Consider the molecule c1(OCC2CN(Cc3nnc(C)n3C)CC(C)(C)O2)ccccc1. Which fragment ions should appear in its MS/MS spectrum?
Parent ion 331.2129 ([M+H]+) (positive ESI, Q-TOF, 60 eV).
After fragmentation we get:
strong (>30%): 77.0403 84.0822 98.0621 98.0974
medium (5-30%): 70.0664 79.0556 82.0662 91.0554 105.0708 107.0500 126.0921 140.1077
CCS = 181.7
